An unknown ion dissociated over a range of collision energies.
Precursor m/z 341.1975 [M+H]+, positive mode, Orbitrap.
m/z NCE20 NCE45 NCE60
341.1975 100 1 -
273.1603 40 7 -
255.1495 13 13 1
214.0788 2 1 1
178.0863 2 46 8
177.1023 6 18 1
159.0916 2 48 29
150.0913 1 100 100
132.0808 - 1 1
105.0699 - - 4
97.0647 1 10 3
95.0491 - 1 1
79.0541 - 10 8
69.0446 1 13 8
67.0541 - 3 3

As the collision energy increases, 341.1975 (C19H25N4O2+) gives way to 150.0913 (C9H12NO+) as the dominant ion.
Question: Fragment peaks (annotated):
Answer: 273.1603 C16H21N2O2+, 255.1495 C16H19N2O+, 177.1023 C10H13N2O+, 159.0916 C10H11N2+, 150.0913 C9H12NO+, 79.0541 C6H7+, 69.0446 C3H5N2+
Question: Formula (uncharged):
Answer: C19H24N4O2
Question: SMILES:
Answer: O=C(NC1CC(Cn2ccnc2)CC1O)c1cc2c(cn1)CCCC2
